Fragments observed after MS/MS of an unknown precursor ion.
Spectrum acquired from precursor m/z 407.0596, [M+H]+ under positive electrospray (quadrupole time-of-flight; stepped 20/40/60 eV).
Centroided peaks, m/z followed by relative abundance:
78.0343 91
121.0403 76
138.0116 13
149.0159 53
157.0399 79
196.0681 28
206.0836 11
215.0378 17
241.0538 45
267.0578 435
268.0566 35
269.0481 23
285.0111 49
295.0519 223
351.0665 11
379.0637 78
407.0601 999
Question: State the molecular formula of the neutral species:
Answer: C22H12ClFN2O3
Question: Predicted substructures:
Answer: lactam, benzene ring, pyridine, aryl fluoride, aryl chloride
Question: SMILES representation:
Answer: O=C1c2oc3ccc(F)cc3c(=O)c2C(c2ccc(Cl)cc2)N1c1ccccn1
